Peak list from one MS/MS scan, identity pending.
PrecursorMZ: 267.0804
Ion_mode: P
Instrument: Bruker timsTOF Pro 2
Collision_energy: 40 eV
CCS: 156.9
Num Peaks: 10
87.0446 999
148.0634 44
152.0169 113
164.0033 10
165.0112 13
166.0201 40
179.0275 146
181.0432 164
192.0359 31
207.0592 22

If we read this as [M+H]+, the neutral should be 267.0804 - 1.0073 = 266.0731 Da.
Only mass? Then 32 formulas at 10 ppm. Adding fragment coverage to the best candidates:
C12H14N2O3S +2.3 ppm, 99%
C11H16ClFO4 +3.8 ppm, 84%
C10H16FO5P +4.5 ppm, 83%
Highest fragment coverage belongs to C12H14N2O3S, which deviates by +2.3 ppm and has RDBE 7.
Formulas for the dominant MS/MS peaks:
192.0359 C9H8N2OS+, loss of C3H7O2
181.0432 C8H9N2OS+, loss of C4H6O2
179.0275 C8H7N2OS+, loss of C4H8O2
166.0201 C7H6N2OS+, loss of C5H9O2
148.0634 C8H8N2O+, loss of C4H7O2S
87.0446 C4H7O2+, loss of C8H8N2OS
Annotation: COc1ccc2nc(SCCOC(C)=O)[nH]c2c1, C12H14N2O3S
